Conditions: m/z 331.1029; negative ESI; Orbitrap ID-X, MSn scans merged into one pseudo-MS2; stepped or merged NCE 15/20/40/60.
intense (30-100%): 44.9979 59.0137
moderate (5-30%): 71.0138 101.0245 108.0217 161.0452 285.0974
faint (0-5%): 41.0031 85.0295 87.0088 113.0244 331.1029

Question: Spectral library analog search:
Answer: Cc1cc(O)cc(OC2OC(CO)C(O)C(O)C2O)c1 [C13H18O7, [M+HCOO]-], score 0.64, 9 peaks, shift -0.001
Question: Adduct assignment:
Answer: [M+HCOO]-
Question: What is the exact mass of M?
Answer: 286.1053
Question: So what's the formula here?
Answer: C13H18O7
Question: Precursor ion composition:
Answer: C14H19O9-
Question: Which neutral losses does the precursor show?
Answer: CH2O2 (formic acid from the adduct) to 285.0974
Question: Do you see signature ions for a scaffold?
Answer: 113.0244 = hexuronic-acid or hexose ring fragment; 59.0137 = acetate or sugar cross-ring ion
Question: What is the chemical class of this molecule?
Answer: Organooxygen compounds
Question: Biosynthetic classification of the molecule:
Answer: Shikimates and Phenylpropanoids / Phenylpropanoids (C6-C3) / Cinnamic acids and derivatives
Question: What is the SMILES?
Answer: COc1ccc(OC2OC(CO)C(O)C(O)C2O)cc1
Question: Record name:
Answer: Methylarbutin
Question: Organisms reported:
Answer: Arctostaphylos uva-ursi
